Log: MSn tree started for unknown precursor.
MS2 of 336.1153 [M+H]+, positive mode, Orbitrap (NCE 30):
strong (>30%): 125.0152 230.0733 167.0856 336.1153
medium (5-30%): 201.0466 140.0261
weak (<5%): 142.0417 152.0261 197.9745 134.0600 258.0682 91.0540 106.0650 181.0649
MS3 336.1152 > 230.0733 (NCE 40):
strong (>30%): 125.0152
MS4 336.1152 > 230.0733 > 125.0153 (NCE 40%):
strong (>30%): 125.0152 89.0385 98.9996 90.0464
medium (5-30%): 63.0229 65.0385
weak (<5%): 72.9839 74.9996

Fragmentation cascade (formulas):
C21H19ClNO+ -(C7H6O)-> C14H13ClN+ -(C7H7N)-> C7H6Cl+
{"formula": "C21H18ClNO", "name": "N-(2-chlorobenzyl)-2,2-diphenylacetamide", "smiles": "O=C(NCc1ccccc1Cl)C(c1ccccc1)c1ccccc1"}
